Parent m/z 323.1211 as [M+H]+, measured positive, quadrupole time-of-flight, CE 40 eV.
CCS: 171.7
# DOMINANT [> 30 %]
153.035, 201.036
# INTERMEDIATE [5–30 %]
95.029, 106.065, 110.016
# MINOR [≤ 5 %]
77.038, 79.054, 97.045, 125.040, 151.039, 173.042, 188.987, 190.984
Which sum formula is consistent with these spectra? C16H16F2N2O3
Tentative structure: COc1ccc(C(=O)NCc2cccc(C)n2)c(OC(F)F)c1
What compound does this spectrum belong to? 2-(difluoromethoxy)-4-methoxy-N-[(6-methylpyridin-2-yl)methyl]benzamide
